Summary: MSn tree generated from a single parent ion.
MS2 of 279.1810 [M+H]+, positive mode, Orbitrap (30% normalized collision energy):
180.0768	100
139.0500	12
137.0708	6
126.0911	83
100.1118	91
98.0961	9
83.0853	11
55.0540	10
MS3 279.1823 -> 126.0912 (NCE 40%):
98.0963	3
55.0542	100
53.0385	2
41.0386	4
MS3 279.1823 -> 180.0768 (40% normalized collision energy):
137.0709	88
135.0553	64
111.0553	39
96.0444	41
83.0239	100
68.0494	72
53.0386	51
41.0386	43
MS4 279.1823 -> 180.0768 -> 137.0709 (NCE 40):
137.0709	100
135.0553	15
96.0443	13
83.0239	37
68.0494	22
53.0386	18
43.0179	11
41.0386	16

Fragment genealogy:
C14H23N4O2+ -(C7H11N3O)-> C7H12NO+
C14H23N4O2+ -(C6H13N)-> C8H10N3O2+ -(CHNO)-> C7H9N2O+
Which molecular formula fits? C14H22N4O2. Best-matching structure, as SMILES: Cc1nnc(C2CC(NC(=O)N3CCCCCC3)C2)o1.
